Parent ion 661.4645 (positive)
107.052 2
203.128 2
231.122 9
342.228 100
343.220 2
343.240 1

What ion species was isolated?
[2M+Na]+
What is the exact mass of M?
319.2372
Chemical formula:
C17H29N5O
Main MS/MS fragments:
342.228 C17H29N5NaO+, 231.122 C10H16N4NaO+
Identify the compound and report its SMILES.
CCN1CCCCC1C(=O)NCCc1nnc2n1CCCCC2
Instrument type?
Bruker timsTOF Pro 2
Collision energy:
60 eV
CCS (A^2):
262.4
